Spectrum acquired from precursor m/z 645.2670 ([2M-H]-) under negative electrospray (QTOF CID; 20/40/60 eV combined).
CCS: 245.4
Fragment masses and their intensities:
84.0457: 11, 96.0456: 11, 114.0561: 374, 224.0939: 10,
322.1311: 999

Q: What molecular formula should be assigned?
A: C16H21NO6
Q: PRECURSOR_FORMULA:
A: C32H41N2O12-
Q: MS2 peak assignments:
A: 322.1311 C16H20NO6-, 114.0561 C5H8NO2-
Q: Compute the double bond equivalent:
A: 7
Q: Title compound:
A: 3-(3,4-dimethoxyphenyl)-3-[(oxolan-2-yl)formamido]propanoic acid
Q: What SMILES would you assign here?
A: COc1ccc(C(CC(=O)O)NC(=O)C2CCCO2)cc1OC
